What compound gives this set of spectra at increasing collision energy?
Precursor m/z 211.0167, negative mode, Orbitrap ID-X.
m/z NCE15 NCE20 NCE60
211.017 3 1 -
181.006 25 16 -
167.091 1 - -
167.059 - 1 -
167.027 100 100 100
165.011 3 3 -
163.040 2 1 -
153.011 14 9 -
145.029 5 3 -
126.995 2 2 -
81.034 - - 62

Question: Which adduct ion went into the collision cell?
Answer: [M-H]-
Question: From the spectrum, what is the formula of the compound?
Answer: C10H9ClO3
Question: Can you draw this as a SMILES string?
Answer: O=C(O)C1CCOc2ccc(Cl)cc21
